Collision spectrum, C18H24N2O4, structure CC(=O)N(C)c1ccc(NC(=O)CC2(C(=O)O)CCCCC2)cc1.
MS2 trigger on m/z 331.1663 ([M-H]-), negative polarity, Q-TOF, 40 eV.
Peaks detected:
#m/z,RA [%]
133.040,19
148.064,100
163.088,87
167.071,11
175.051,7
257.129,4
287.176,17
313.155,4
CCS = 188.0
